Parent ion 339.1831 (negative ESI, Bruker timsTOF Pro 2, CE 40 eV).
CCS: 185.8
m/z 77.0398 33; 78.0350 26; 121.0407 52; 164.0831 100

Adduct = [M-H]-
Formula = C19H24N4O2
Precursor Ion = C19H23N4O2-
Smiles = CC(C)N(Cc1ccccc1)C(=O)NCCNC(=O)c1cccnc1
Name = N-(2-{[benzyl(propan-2-yl)carbamoyl]amino}ethyl)pyridine-3-carboxamide
